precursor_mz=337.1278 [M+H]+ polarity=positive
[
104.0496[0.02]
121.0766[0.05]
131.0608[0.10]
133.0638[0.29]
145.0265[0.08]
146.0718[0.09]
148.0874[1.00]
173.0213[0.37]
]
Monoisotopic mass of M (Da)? 336.1198. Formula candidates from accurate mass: C16H15F3N4O (+2.2 ppm), C14H20F3N2O2P (-2.8 ppm), C8H19F3N6O3S (+4.1 ppm), C12H21ClF4N2O2 (-6.7 ppm), C10H20ClF3N4O3 (+8.7 ppm); 67 CHNOPSFCl formulas within 10 ppm. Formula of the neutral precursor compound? C16H15F3N4O. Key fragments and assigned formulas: 173.0213 C8H4F3O+; 148.0874 C8H10N3+; 131.0608 C8H7N2+. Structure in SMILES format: Nc1ccc(C2CCCN2C(=O)c2ccccc2C(F)(F)F)nn1. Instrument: Bruker timsTOF Pro 2. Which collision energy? 40 eV. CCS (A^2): 168.6.
